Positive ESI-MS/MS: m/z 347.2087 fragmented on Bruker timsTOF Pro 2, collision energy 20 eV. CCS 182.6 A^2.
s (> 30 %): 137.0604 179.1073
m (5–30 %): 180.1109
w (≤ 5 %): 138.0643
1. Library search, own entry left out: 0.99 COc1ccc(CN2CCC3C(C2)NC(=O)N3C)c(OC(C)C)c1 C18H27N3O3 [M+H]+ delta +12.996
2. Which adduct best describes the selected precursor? [M+H]+
3. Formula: C18H26N4O3
4. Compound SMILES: COc1ccc(CN2CCC(O)(Cn3ccnn3)C2)c(OC(C)C)c1
